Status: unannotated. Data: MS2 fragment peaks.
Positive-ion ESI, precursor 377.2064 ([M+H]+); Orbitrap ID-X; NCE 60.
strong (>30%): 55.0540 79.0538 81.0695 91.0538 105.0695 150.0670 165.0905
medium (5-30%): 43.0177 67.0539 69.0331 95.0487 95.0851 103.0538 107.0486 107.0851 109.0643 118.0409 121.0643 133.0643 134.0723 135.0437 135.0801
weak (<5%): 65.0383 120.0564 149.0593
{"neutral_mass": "376.1998", "precursor_ion": "C20H29N2O5+", "fragments": "165.0905 C10H13O2+; 150.0670 C9H10O2+; 81.0695 C6H9+; 79.0538 C6H7+; 55.0540 C4H7+", "diagnostic_ions": "91.0538 = benzyl/tropylium", "formula": "C20H28N2O5", "rdbe": "8", "groups": "amide; methoxy; benzene ring", "smiles": "COc1ccc(CCNC(=O)C(=O)NC2CC3(COC(C)C3)C2)cc1OC"}
